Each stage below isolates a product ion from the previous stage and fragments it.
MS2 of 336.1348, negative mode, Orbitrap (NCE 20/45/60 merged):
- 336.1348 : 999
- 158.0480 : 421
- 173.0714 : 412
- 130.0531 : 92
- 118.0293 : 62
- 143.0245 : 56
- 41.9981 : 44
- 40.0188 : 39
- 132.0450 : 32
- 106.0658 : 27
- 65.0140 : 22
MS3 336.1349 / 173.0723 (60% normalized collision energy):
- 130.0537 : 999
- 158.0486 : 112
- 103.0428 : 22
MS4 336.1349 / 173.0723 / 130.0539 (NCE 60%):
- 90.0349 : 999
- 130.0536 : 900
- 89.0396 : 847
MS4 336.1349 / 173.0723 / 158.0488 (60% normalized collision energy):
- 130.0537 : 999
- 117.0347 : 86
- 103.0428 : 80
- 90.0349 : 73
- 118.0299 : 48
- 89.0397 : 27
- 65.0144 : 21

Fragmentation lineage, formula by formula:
C19H18N3O3-, minus C9H9NO2 gives C10H9N2O-, minus C2H3O gives C8H6N2-
C19H18N3O3-, minus C9H9NO2 gives C10H9N2O-, minus CH3 gives C9H6N2O-
{"adduct": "[M-H]-", "formula": "C19H19N3O3", "smiles": "C(O)c1ccc(C)c(NC(=O)c2cc(-c3cccc(OC)c3)n[nH]2)c1"}
